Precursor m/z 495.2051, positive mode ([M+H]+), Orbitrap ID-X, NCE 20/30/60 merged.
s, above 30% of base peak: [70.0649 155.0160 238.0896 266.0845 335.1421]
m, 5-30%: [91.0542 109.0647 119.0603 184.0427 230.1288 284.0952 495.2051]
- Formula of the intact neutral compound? C26H30N4O4S
- Exam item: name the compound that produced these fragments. 1-(4-METHYLBENZENESULFONYL)-3-{2-[3-(2-METHYLPHENYL)-1,2,4-OXADIAZOL-5-YL]PYRROLIDINE-1-CARBONYL}PIPERIDINE
- Best-matching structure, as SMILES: O=S(=O)(c1ccc(C)cc1)N1CCCC(C(=O)N2CCCC2c2nc(-c3ccccc3C)no2)C1
